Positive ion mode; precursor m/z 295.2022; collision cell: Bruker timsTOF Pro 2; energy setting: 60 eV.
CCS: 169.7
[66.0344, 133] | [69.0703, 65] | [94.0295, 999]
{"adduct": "[M+H]+", "candidate_formulas": "C16H26N2O3 (+2.0 ppm), C15H31ClO3 (-4.2 ppm), C14H23FN6 (-6.5 ppm); 13 CHNOPSFCl formulas within 10 ppm", "formula": "C16H26N2O3", "precursor_ion": "C16H27N2O3+", "smiles": "CN(CC(C)(CO)CO)C(=O)c1cccn1C1CCCC1", "name": "1-cyclopentyl-N-[3-hydroxy-2-(hydroxymethyl)-2-methylpropyl]-N-methyl-1H-pyrrole-2-carboxamide"}
